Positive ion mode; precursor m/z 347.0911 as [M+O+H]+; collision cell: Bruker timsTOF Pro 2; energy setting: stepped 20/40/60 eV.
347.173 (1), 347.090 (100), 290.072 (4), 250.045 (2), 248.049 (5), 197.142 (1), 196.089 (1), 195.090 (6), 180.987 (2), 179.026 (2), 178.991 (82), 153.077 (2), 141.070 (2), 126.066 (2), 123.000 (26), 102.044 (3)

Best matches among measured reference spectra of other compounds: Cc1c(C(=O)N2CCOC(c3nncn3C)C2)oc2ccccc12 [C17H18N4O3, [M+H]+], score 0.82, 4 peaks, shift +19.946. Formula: C16H15ClN4O2. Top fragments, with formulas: 248.049 C13H11ClNO2+; 178.991 C9H4ClO2+; 123.000 C7H4Cl+. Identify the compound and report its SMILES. O=C(c1oc2ccccc2c1Cl)N1CCN(c2ncc[nH]2)CC1.
